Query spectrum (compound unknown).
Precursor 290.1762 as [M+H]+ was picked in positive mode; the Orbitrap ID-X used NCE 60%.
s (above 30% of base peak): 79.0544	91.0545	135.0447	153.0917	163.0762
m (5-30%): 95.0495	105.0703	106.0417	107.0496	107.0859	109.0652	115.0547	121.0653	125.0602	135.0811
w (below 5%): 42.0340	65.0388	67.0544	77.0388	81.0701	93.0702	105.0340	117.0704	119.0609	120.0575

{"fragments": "163.0762 C10H11O2+; 135.0447 C8H7O2+; 91.0545 C7H7+", "formula": "C17H23NO3", "groups": "amide; benzene ring; piperidine", "smiles": "CCOc1cc(C(=O)N2CCC3(CCO3)CC2)ccc1C"}
